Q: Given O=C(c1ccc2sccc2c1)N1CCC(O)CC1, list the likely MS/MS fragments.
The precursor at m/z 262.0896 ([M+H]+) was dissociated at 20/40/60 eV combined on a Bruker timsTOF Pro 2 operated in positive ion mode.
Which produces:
161.0068 (100%) [C9H5OS+]
133.0115 (57%) [C8H5S+]
262.0904 (38%) [C14H16NO2S+]
89.0390 (15%)
244.0797 (4%) [C14H14NOS+]
Collision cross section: 159.7
